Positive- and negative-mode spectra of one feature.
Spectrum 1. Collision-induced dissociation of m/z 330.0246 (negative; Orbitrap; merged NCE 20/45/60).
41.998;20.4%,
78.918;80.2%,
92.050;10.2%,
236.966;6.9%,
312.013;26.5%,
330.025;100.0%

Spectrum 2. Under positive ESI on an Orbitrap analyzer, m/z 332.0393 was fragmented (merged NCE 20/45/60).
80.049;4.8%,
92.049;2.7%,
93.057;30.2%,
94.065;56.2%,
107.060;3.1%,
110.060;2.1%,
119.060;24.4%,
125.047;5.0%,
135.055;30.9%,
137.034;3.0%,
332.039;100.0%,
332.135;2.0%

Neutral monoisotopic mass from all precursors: 331.0319 from 330.0246 as [M-H]-, 331.0320 from 332.0393 as [M+H]+.
- Proposed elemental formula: C15H14BrN3O
- Can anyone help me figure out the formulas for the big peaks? from the [M-H]- precursor, 312.013 C15H11BrN3-, 236.966 C9H6BrN2O-, 92.050 C6H6N-, 78.918 Br-, 41.998 CNO-
- Annotation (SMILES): CC(=NNC(=O)c1ccc(C)nc1)c1ccc(Br)cc1
